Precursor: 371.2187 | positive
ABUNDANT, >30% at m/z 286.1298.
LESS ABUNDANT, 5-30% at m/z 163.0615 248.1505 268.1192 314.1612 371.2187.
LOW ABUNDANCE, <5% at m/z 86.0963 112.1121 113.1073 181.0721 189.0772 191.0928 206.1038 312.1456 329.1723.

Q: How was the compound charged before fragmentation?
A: [M+H]+
Q: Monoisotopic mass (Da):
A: 370.2117
Q: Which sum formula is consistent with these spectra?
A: C19H26N6O2
Q: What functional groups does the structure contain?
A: amide; methoxy; tertiary amine; benzene ring; piperazine; pyrimidine
Q: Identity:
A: 4-amino-N-(4-methoxyphenyl)-2-[4-(propan-2-yl)piperazin-1-yl]pyrimidine-5-carboxamide
Q: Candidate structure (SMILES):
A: c1(NC(=O)c2cnc(N3CCN(C(C)C)CC3)nc2N)ccc(OC)cc1
Q: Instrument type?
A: Orbitrap ID-X
Q: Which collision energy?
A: 30% (normalized)
